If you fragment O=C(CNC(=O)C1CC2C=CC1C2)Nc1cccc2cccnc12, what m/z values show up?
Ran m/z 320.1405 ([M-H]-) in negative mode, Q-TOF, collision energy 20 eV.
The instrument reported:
m/z: 110.024 Int.: 19 "C5H4NO2-", m/z: 143.062 Int.: 100 "C9H7N2-", m/z: 176.073 Int.: 32 "C10H10NO2-", m/z: 254.095 Int.: 60 "C14H12N3O2-", m/z: 320.140 Int.: 60 "C19H18N3O2-"
Ion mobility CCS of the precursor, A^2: 178.7
